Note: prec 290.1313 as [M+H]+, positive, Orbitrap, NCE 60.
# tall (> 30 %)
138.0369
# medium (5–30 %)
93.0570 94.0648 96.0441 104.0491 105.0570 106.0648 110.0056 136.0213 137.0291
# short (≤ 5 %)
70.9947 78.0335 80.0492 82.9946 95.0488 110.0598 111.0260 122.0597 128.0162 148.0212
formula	C15H19N3OS
smiles	C(#N)C1(C)CCN(C(=O)c2ncccc2SCC)CC1
